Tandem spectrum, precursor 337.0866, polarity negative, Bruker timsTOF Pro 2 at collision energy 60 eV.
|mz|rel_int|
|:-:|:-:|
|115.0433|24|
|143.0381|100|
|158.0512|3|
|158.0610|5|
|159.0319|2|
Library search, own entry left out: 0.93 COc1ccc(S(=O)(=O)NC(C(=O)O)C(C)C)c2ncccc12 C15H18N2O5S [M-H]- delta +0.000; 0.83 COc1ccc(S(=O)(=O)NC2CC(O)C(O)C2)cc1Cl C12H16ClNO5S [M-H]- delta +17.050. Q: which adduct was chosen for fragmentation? [M-H]-. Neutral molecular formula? C15H18N2O5S. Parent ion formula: C15H17N2O5S-. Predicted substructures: carboxylic acid, methoxy, sulfonamide, benzene ring, pyridine. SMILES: COc1ccc(S(=O)(=O)NC(CCC)C(=O)O)c2ncccc12.
